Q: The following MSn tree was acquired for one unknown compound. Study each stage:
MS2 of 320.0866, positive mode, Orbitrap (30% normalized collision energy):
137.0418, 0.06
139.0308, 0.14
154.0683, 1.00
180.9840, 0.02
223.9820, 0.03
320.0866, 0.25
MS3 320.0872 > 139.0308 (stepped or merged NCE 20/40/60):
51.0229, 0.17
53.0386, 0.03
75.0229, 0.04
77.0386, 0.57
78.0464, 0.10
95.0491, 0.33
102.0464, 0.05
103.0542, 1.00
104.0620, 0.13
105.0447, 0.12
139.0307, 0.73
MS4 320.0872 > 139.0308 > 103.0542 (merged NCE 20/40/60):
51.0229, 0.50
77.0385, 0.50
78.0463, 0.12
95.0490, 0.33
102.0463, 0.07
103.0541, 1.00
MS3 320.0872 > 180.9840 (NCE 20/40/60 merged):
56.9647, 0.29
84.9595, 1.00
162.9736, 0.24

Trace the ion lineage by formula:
C17H19ClNOS+ -(C9H11NOS)-> C8H8Cl+ -(ClH)-> C8H7+
Adduct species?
[M+H]+
Deduce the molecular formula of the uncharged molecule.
C17H18ClNOS
Deduced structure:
O=C(CCc1cccc(Cl)c1)N1CCC(c2ccsc2)C1
